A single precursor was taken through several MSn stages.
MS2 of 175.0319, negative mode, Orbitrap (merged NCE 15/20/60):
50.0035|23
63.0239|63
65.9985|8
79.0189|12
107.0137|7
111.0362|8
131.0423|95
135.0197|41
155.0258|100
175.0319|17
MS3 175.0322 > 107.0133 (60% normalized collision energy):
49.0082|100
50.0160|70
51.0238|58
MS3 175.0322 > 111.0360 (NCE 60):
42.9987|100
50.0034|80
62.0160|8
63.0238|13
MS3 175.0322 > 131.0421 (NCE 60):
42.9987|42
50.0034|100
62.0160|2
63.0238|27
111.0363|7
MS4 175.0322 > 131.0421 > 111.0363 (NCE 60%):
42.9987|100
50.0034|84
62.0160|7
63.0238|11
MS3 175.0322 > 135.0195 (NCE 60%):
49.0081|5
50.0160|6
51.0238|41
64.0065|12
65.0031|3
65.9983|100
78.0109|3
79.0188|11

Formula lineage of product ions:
C6H5F2N2O2- -(CHFO2)-> C5H4FN2-
C6H5F2N2O2- -(CO2)-> C5H5F2N2- -(FH)-> C5H4FN2-
C6H5F2N2O2- -(F2H2)-> C6H3N2O2-
- Ion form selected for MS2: [M-H]-
- Elemental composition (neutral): C6H6F2N2O2
- Connectivity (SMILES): Cc1[nH]nc(C(F)F)c1C(=O)O
